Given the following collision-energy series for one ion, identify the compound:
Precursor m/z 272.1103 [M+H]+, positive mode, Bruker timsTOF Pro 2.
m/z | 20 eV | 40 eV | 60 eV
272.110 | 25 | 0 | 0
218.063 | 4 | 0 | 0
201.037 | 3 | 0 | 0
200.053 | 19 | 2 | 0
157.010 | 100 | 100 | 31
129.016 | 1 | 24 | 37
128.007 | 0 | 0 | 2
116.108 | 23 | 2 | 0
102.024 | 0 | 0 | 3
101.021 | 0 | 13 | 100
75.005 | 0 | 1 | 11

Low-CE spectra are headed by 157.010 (C7H3F2O2+); high-CE spectra are headed by 101.021 (C5H3F2+).
- Major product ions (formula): 200.053 C9H8F2NO2+, 157.010 C7H3F2O2+, 129.016 C6H3F2O+, 116.108 C6H14NO+, 101.021 C5H3F2+
- Molecular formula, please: C13H15F2NO3
- Proposed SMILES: CC1CCOCCN1C(=O)c1cc(F)c(O)c(F)c1
